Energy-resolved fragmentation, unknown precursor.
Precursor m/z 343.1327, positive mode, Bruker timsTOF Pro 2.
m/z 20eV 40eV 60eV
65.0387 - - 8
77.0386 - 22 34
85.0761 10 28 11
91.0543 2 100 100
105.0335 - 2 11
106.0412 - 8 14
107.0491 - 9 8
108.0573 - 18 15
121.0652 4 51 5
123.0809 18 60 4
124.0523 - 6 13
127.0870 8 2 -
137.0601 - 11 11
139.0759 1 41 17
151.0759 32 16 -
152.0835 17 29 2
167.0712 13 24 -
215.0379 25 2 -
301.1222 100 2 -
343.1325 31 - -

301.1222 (C13H21N2O4S+) rules the low-energy spectrum, and 91.0543 (C7H7+) rules the high-energy one.
Identify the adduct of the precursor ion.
[M+H]+
Formula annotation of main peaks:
301.1222 C13H21N2O4S+, 215.0379 C9H11O4S+, 152.0835 C9H12O2+, 151.0759 C9H11O2+, 139.0759 C8H11O2+, 137.0601 C8H9O2+, 123.0809 C8H11O+, 121.0652 C8H9O+
Candidate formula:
C15H22N2O5S
Report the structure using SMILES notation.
COc1cc(S(=O)(=O)N2CCN(C(C)=O)CC2)c(OC)cc1C
